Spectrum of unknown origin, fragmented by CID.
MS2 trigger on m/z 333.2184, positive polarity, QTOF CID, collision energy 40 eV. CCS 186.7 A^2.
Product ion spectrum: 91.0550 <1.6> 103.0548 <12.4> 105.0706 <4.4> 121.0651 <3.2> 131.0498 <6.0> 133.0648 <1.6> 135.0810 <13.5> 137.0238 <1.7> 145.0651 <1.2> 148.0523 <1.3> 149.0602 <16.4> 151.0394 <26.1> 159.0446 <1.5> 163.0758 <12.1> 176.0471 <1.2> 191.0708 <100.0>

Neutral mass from [M+H]+: 333.2184 - 1.0073 = 332.2111 Da.
Filtering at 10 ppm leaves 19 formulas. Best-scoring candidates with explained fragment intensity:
C12H28N8OS +1.3 ppm, 60%
C19H28N2O3 +3.4 ppm, 100%
C17H30F2N2S +4.1 ppm, 66%
C9H26F2N8O3 +4.6 ppm, 50%
C14H29ClN6O +6.0 ppm, 65%
C19H28N2O3 explains m/z 149.0602 as C9H9O2+, a fragment for which C17H30F2N2S has no subformula.
Most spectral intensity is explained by C19H28N2O3; it sits at +3.4 ppm with RDBE 7.
Explaining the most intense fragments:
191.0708 C11H11O3+, loss of C8H18N2
151.0394 C8H7O3+, loss of C11H22N2
149.0602 C9H9O2+, loss of C10H20N2O
135.0810 C9H11O+, loss of C10H18N2O2
103.0548 C8H7+, loss of C11H22N2O3
Fragments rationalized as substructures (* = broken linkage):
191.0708 *C(=O)c1ccc(OC2CC2)cc1OC
151.0394 *Oc1ccc(C(*)=O)c(OC)c1
149.0602 *Oc1cc(OC2CC2)ccc1*
135.0810 *c1ccc(OC2CC2)cc1*
Hence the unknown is COc1cc(OC2CC2)ccc1C(=O)N(C)C1CCN(C(C)C)C1, corresponding to C19H28N2O3.
Some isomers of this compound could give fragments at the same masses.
